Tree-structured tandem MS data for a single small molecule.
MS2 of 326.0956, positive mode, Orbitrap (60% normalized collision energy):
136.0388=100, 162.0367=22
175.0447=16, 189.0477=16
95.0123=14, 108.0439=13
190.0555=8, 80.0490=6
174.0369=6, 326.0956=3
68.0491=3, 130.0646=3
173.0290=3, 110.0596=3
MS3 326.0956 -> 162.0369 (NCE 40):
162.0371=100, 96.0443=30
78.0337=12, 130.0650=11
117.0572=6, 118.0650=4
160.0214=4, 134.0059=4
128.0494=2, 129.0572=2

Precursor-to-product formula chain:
C17H16N3O2S+ -(C8H8N2O2)-> C9H8NS+
Which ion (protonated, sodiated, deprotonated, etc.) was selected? [M+H]+. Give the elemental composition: C17H15N3O2S. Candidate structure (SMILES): COc1ccc(C(=O)NCc2ccnc(-c3cccs3)c2)cn1.
